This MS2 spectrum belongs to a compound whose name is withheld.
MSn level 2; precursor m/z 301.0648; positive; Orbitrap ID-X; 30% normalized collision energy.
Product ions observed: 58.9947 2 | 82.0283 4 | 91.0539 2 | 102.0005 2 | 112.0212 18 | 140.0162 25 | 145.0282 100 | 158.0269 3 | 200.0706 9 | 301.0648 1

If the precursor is [M+H]+, then M = 301.0648 - 1.0073 = 300.0575 Da.
Candidates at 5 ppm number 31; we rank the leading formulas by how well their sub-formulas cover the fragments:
C8H18ClN4O2PS -0.5 ppm, 100%
C7H14ClFN6O2S +1.2 ppm, 100%
C12H13FN2O4S -1.6 ppm, 100%
C15H12N2O3S +2.2 ppm, 100%
C9H18Cl2N4OS -1.0 ppm, 84%
Tied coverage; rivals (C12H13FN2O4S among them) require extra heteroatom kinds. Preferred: C15H12N2O3S, +2.2 ppm, RDBE 11.
Assign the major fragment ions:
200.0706 C12H10NO2+, loss of C3H3NOS
145.0282 C9H5O2+, loss of C6H8N2OS
140.0162 C6H6NOS+, loss of C9H7NO2
112.0212 C5H6NS+, loss of C10H7NO3
82.0283 C4H4NO+, loss of C11H9NO2S
Annotation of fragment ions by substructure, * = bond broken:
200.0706 *C1CN(C(=O)c2cc3ccccc3o2)C1
145.0282 *C(=O)c1cc2ccccc2o1
140.0162 *CC(C*)Oc1nccs1
82.0283 *C(=O)N1CC(*)C1
Result: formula C15H12N2O3S, SMILES O=C(c1cc2ccccc2o1)N1CC(Oc2nccs2)C1
